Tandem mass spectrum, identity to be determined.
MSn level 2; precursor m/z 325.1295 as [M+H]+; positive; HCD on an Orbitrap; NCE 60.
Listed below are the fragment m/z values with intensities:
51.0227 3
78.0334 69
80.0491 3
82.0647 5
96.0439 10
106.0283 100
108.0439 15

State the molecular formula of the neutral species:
C17H16N4O3
Candidate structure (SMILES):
O=C(c1cccnc1)N1CCC(c2nnc(-c3ccco3)o2)CC1
